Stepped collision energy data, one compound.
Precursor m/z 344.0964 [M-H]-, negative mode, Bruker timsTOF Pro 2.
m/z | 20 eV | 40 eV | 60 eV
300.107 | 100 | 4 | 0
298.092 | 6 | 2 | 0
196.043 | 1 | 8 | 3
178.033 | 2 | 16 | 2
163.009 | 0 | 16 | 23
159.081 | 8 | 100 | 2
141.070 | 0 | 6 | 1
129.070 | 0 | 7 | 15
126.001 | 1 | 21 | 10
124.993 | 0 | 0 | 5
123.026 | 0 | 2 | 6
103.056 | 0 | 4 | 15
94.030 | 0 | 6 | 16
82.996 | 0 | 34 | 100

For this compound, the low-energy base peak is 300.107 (C17H18NO2S-) and the high-energy base peak is 82.996 (C4H3S-).
{"fragments": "300.107 C17H18NO2S-, 178.033 C9H8NOS-, 159.081 C11H11O-, 129.070 C10H9-, 126.001 C5H4NOS-, 103.056 C8H7-, 94.030 C5H4NO-, 82.996 C4H3S-", "formula": "C18H19NO4S", "smiles": "O=C(NCC1(CO)CCC1c1ccccc1)c1csc(C(=O)O)c1"}
